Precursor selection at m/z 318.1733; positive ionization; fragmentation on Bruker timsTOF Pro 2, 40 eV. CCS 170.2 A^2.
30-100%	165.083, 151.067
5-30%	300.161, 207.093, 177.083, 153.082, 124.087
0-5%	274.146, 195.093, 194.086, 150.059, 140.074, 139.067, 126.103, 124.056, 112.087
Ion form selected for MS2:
[M+H]+
Composition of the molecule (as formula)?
C16H20FN5O
Product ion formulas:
177.083 C10H10FN2+; 165.083 C9H10FN2+; 153.082 C8H10FN2+; 151.067 C8H8FN2+; 124.087 C6H10N3+
Top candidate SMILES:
CC(C)c1nc(CN2CCC(=O)N(C)c3cc(F)ccc32)n[nH]1
